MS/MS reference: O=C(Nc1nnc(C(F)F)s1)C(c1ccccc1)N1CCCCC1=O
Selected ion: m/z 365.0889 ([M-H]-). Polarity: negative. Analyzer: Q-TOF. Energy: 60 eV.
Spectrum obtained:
68.0015 (10), 72.9871 (4), 74.9711 (3), 77.0396 (4), 81.0350 (64), 81.9757 (26), 83.0509 (100), 88.9727 (4), 88.9755 (11), 129.9881 (22), 149.9931 (22), 186.0554 (28), 235.0730 (3), 240.0541 (2), 256.1093 (73)
CCS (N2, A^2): 184.8
